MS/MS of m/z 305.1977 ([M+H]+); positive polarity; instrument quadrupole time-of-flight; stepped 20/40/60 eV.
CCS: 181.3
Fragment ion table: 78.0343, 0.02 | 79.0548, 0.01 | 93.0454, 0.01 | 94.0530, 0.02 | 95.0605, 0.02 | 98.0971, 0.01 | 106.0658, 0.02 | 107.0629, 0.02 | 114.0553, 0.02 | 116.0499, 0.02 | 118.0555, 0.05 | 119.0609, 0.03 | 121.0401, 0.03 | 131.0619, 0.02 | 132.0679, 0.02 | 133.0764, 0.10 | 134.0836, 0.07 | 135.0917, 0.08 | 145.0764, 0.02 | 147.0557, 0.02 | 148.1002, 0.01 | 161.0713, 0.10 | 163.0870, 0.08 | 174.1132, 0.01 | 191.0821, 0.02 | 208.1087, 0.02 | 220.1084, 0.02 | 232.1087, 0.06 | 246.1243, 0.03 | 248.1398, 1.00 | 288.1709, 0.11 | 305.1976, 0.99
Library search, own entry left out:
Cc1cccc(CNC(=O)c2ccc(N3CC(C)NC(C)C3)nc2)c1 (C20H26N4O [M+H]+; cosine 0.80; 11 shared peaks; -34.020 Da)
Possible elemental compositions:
C16H24N4O2 (+1.6 ppm), C15H29ClN2O2 (-4.4 ppm), C11H25ClN8 (+4.4 ppm); 12 CHNOPSFCl formulas within 10 ppm
Proposed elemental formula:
C16H24N4O2
Can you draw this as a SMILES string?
CC1CN(c2cc(C(=O)N3CCOCC3)ccn2)CC(C)N1
